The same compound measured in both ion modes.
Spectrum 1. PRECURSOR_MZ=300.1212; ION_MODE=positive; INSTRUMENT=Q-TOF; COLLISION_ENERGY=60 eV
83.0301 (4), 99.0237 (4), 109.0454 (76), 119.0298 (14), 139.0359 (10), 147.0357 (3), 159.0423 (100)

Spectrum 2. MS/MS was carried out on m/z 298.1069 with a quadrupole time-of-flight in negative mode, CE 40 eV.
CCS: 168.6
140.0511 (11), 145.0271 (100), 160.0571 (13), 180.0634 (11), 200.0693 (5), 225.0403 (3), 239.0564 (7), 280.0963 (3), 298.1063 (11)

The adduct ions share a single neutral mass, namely 299.1139 from 300.1212 as [M+H]+; 299.1142 from 298.1069 as [M-H]-.
FORMULA: C15H16F3NO2
FRAGMENTS: from the [M+H]+ precursor, 159.0423 C8H6F3+, 139.0359 C8H5F2+
SMILES: O=C(O)C1CC2CCC1N2Cc1cccc(C(F)(F)F)c1
